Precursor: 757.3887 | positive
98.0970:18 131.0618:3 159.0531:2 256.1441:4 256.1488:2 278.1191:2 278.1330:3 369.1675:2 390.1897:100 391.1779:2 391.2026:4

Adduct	[2M+Na]+
Formula	C20H25N5O2
Smiles	CC(C)c1nc(C2CCCCCN2C(=O)Cc2c[nH]c3ncccc23)no1
Instrument	Bruker timsTOF Pro 2
Collision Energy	60 eV
Ccs	267.8
